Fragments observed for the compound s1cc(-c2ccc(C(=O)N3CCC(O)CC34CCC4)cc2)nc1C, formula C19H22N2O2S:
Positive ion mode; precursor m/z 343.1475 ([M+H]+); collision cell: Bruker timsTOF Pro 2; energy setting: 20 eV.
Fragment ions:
high [> 30 %]: 202.0327,343.1480
mid [5–30 %]: 325.1384,219.0599
low [≤ 5 %]: 124.1127,107.0864,231.0592,275.0854
Ion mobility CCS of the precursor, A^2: 186.8
